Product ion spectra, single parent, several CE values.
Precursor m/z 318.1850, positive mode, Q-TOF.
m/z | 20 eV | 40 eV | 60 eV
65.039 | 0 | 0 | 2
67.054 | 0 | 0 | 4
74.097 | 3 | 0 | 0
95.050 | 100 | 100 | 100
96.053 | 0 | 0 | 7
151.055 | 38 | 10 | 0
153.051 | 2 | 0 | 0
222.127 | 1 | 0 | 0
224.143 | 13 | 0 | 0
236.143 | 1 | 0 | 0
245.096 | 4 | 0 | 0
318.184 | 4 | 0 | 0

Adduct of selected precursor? [M+H]+
MS2 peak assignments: 224.143 C8H22N3O2S+, 95.050 C6H7O+
What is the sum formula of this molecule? C14H27N3O3S
Best-matching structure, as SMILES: CCN(CC)S(=O)(=O)N(CCN(C)C)Cc1ccc(C)o1
